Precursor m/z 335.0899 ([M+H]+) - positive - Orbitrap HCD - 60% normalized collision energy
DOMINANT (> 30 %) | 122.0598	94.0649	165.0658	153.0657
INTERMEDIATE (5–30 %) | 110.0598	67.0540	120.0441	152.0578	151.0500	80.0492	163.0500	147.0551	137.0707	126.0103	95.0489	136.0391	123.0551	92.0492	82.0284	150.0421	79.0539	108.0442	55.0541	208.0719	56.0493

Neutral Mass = 334.0833
Precursor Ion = C15H16ClN4O3+
Fragments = 165.0658 C8H9N2O2+, 163.0500 C8H7N2O2+, 153.0657 C7H9N2O2+, 151.0500 C7H7N2O2+, 122.0598 C7H8NO+, 120.0441 C7H6NO+, 94.0649 C6H8N+, 80.0492 C5H6N+
Formula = C15H15ClN4O3
Rdbe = 10
Groups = urea; benzene ring; pyrrolidine; pyrimidine; aryl chloride
Smiles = O=C(Nc1ccccc1Cl)N1CCC(c2cc(=O)[nH]c(=O)[nH]2)C1
Name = N-(2-chlorophenyl)-3-(2,6-dioxo-1,2,3,6-tetrahydropyrimidin-4-yl)pyrrolidine-1-carboxamide
